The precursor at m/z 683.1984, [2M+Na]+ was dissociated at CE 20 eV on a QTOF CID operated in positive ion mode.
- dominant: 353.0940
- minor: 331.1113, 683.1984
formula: C17H18N2O3S
rdbe: 10
